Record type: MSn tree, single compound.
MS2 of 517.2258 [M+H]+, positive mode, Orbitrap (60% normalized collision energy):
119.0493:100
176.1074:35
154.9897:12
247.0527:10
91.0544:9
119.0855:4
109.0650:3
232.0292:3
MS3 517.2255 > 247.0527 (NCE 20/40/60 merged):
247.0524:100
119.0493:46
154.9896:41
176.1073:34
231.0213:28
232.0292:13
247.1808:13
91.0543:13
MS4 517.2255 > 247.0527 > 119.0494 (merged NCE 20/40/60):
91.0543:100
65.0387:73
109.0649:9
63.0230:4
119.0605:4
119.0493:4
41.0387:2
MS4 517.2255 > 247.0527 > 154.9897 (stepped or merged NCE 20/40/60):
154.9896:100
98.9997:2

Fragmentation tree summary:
C31H34ClN2O3+ -(C17H22N2O)-> C14H12ClO2+ -(C6H5ClO)-> C8H7O+
FORMULA	C31H33ClN2O3
CLASS	Homoisoflavonoids / Homoisoflavones
SMILES	Cc1ccc(C(=O)N(CCCN)C(c2oc3cc(Cl)ccc3c(=O)c2Cc2ccccc2)C(C)C)cc1
